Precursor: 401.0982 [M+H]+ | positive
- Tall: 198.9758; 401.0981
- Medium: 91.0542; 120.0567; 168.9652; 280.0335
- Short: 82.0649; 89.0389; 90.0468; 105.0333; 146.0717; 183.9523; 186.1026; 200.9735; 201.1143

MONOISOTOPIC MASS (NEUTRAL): 400.0899
Give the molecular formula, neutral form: C19H21BrN4O
Hydrogen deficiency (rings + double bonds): 11
What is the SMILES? COc1ccc(Br)c(CN2CCC(c3nnc4ccccn34)CC2)c1
MS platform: Bruker timsTOF Pro 2
Collision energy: stepped 20/40/60 eV
Collision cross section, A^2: 184.7
